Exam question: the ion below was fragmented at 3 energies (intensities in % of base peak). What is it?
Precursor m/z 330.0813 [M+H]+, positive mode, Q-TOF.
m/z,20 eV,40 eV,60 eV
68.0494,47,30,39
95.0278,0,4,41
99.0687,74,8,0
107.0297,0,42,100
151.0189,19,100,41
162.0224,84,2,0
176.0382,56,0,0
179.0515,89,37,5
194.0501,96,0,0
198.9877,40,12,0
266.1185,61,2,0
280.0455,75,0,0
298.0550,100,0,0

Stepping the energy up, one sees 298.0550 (C13H13FNO4S+) lose its lead to 107.0297 (C7H4F+).
Which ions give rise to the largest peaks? 298.0550 C13H13FNO4S+; 280.0455 C13H11FNO3S+; 198.9877 C8H4FO3S+; 194.0501 C6H12NO4S+; 162.0224 C5H8NO3S+; 107.0297 C7H4F+; 99.0687 C5H9NO+; 68.0494 C4H6N+. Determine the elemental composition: C14H16FNO5S. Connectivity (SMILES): COC1CC(CO)N(S(=O)(=O)c2cc3cc(F)ccc3o2)C1.
